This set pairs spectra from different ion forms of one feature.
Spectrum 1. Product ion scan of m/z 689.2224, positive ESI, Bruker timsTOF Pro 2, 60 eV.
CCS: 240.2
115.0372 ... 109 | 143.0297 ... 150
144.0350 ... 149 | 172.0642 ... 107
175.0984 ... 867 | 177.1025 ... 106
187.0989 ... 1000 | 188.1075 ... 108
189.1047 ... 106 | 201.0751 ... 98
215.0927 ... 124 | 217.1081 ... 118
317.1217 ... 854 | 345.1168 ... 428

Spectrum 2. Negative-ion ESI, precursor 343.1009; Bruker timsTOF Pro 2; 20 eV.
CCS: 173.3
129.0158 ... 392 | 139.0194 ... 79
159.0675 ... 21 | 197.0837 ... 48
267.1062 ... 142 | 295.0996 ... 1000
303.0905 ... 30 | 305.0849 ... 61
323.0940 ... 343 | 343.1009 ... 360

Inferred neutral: 344.1076 from 689.2224 as [2M+H]+, 344.1082 from 343.1009 as [M-H]-
Q: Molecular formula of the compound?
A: C17H14F2N4O2
Q: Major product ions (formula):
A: from the [M-H]- precursor, 323.0940 C17H12FN4O2-; 305.0849 C17H10FN4O-; 295.0996 C16H12FN4O-; 197.0837 C11H9N4-; 129.0158 C6H3F2O-
Q: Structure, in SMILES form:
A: Cn1cnnc1-c1ccccc1NC(=O)COc1ccc(F)cc1F
